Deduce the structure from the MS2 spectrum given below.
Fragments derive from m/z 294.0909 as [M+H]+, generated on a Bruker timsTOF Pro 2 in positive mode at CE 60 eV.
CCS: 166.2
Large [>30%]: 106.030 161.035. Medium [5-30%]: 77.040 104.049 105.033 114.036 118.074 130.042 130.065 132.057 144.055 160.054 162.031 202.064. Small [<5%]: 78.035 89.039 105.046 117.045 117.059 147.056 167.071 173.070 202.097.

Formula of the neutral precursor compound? C13H15N3O3S
Top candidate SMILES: CS(=O)C1(CNC(=O)c2cc(-c3ccco3)[nH]n2)CC1
